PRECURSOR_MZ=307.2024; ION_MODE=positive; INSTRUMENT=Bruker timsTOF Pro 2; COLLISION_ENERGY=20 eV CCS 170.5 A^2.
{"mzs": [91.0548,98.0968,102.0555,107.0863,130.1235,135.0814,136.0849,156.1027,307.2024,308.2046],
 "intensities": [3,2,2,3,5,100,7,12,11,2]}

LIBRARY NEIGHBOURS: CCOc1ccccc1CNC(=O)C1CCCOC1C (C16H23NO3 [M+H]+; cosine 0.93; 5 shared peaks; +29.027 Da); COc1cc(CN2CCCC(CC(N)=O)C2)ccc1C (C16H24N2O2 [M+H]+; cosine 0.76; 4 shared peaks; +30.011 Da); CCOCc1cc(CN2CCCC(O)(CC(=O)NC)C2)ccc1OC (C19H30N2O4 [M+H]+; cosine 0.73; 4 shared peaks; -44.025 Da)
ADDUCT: [M+H]+
FORMULA: C17H26N2O3
FRAGMENTS: 156.1027 C8H14NO2+; 135.0814 C9H11O+; 130.1235 C7H16NO+; 91.0548 C7H7+
SMILES: CCOc1ccccc1CNC(=O)N1CCCC(OC)CC1
NAME: N-[(2-ethoxyphenyl)methyl]-4-methoxyazepane-1-carboxamide
